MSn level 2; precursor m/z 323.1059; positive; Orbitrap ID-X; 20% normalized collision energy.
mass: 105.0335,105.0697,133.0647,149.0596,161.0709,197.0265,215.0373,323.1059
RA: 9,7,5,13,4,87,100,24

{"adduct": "[M+H]+", "neutral_mass": "322.0987", "formula": "C15H18N2O4S", "precursor_ion": "C15H19N2O4S+", "fragments": "197.0265 C9H9O3S+; 133.0647 C9H9O+; 105.0697 C8H9+; 105.0335 C7H5O+", "smiles": "o1nc(NS(=O)(=O)c2cccc3c2OCCC3)cc1C(C)C", "name": "N-[5-(propan-2-yl)-1,2-oxazol-3-yl]-3,4-dihydro-2H-1-benzopyran-8-sulfonamide"}
